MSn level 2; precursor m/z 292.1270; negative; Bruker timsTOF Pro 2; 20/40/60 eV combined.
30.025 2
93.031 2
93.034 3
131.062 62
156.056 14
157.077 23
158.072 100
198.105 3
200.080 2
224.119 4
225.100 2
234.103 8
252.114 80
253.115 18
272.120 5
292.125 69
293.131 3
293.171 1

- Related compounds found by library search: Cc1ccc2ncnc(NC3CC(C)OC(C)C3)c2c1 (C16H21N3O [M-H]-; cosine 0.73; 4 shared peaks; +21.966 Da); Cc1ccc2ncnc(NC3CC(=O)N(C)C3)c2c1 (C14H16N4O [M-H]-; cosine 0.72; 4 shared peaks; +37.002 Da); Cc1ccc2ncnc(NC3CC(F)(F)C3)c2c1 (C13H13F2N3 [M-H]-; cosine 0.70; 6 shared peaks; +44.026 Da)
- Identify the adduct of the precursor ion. [M-H]-
- State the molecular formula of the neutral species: C15H17F2N3O
- Give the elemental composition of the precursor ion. C15H16F2N3O-
- What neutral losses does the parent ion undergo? FH (hydrogen fluoride) to 272.120
- Rings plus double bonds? 8
- Which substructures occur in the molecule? alcohol; benzene ring; pyrimidine
- Assigned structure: Cc1ccc2ncnc(NC3CCCC(F)(F)C3O)c2c1
